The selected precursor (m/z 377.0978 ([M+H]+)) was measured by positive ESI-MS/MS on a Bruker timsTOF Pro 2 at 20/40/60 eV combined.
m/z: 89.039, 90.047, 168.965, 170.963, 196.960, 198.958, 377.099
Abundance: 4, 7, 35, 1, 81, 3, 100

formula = C17H21BrN4O
fragments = 196.960 C8H6BrO+; 168.965 C7H6Br+; 90.047 C7H6+; 89.039 C7H5+
smiles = Cc1cc(C(=O)N2CCn3c(CC(C)C)nnc3C2)ccc1Br
